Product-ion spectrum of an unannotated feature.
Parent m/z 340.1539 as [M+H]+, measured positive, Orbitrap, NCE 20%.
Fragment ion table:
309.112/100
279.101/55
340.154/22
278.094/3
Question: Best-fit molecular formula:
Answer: C20H21NO4
Question: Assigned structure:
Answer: COc1cc2c(cc1OC)-c1c3c(cc4c1C(C2)N(C)CC4)OCO3
Question: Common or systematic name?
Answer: L-dicentrine
